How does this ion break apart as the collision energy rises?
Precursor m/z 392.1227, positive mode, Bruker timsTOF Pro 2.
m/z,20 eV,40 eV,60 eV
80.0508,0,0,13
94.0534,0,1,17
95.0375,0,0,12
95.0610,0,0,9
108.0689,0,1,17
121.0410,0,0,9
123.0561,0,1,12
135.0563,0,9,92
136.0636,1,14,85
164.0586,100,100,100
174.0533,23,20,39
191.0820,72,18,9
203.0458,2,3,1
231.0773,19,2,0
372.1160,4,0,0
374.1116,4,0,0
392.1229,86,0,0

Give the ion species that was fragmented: [M+H]+
Major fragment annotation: 231.0773 C12H11N2O3+; 191.0820 C10H11N2O2+; 174.0533 C8H7F3N+; 164.0586 C8H8N2O2+; 136.0636 C7H8N2O+
Anyone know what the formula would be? C19H16F3N3O3
Identify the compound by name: 7-({2-oxo-1-[4-(trifluoromethyl)phenyl]pyrrolidin-3-yl}amino)-3,4-dihydro-2H-1,4-benzoxazin-3-one
Structure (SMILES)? O=C1COc2cc(NC3CCN(c4ccc(C(F)(F)F)cc4)C3=O)ccc2N1
